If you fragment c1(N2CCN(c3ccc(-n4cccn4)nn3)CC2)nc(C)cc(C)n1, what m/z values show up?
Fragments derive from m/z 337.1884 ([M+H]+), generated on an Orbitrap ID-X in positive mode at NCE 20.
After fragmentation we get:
{150.1022: 9; 188.0928: 24; 337.1875: 100}
